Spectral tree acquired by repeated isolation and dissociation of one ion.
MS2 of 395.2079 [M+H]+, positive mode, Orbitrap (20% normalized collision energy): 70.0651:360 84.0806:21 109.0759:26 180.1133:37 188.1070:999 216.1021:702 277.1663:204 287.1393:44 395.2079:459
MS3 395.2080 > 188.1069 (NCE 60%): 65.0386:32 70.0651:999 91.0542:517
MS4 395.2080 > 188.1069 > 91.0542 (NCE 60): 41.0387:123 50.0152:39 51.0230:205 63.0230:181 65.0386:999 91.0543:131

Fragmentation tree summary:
C22H27N4O3+ -(C10H13N3O2)-> C12H14NO+ -(C5H7NO)-> C7H7+
- Formula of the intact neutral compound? C22H26N4O3
- Structure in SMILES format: O=C(CCNC(=O)C1CCCN1C(=O)Cc1ccccc1)NCc1cccnc1
